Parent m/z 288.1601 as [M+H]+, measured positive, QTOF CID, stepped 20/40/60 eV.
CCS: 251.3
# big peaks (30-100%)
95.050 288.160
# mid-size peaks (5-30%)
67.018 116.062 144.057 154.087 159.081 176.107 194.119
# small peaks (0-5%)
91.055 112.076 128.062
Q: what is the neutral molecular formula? C17H21NO3
double_bond_equivalents: 8
What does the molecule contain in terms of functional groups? amide, alcohol, methoxy, benzene ring, pyrrolidine
Canonical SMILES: COc1cccc(C2CC(O)CN2C(=O)C=C2CCC2)c1
